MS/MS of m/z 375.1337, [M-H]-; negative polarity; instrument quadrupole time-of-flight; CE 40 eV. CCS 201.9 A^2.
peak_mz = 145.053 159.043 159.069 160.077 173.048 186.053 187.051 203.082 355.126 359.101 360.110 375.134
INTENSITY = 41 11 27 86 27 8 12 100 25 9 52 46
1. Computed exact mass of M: 376.1399
2. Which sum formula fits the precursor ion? C20H18F3N2O2-
3. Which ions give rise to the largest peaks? 360.110 C19H15F3N2O2-, 203.082 C11H11N2O2-, 173.048 C10H7NO2-, 160.077 C10H10NO-, 145.053 C9H7NO-
4. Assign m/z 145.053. C9H7NO-
5. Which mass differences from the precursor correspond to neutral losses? CH3 (a methyl radical) to 360.110
6. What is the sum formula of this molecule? C20H19F3N2O2
7. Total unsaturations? 11
8. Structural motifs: amide; lactam; benzene ring; trifluoromethyl
9. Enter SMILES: Cc1cc(C(F)(F)F)ccc1CNC(=O)c1ccc2c(c1)NC(=O)C2(C)C
